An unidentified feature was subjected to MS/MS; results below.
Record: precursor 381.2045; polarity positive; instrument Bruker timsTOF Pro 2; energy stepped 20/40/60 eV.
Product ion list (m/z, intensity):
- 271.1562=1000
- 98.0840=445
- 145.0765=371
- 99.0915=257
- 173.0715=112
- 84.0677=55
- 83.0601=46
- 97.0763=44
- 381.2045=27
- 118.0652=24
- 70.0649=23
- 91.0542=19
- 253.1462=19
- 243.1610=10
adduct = [M+H]+
formula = C20H24N6O2
smiles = CN1CCN(C(=O)Cc2nn(C)c3ccccc23)CC1c1nc(C2CC2)no1
name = 1-[3-(3-cyclopropyl-1,2,4-oxadiazol-5-yl)-4-methylpiperazin-1-yl]-2-(1-methyl-1H-indazol-3-yl)ethan-1-one
